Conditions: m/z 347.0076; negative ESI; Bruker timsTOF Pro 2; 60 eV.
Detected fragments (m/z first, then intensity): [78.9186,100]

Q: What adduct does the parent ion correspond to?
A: [M-H]-
Q: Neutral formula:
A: C12H17BrN2O3S
Q: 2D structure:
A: CC(C)(CNc1c(Br)cccc1S(C)(=O)=O)C(N)=O
